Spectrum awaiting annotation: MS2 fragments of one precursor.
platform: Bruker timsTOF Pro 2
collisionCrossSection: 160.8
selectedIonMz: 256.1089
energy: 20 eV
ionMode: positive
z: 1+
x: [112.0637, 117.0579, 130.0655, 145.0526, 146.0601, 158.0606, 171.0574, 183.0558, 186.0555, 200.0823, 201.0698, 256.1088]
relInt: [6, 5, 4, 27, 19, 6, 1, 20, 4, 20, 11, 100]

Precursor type [M+H]+; M(neutral) = 256.1089 - 1.0073 = 255.1016 Da.
10 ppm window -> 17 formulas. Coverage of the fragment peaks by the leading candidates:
C14H13N3O2 +3.3 ppm, 90%
C7H10FN9O +9.4 ppm, 83%
C11H17N3O2S -9.9 ppm, 59%
With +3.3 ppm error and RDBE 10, C14H13N3O2 fits the fragments better than the alternatives.
MS2 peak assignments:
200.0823 C11H10N3O+, loss of C3H4O
158.0606 C10H8NO+, loss of C4H6N2O
146.0601 C9H8NO+, loss of C5H6N2O
145.0526 C9H7NO+, loss of C5H7N2O
130.0655 C9H8N+, loss of C5H6N2O2
117.0579 C8H7N+, loss of C6H7N2O2
112.0637 C5H8N2O+, loss of C9H6NO
The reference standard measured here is 3-[(5-ethyl-1,3,4-oxadiazol-2-yl)methoxy]quinoline, C14H13N3O2, CCc1nnc(COc2cnc3ccccc3c2)o1.
